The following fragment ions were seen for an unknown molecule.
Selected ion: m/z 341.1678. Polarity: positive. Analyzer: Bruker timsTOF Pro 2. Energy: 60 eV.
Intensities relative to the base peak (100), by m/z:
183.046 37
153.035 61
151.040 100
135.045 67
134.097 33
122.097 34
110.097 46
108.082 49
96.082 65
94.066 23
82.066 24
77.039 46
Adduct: [M+H]+
Formula: C17H22F2N2O3
Smiles: O(c1cc(OC)ccc1C(=O)N1CCC2(CCCNC2)C1)C(F)F
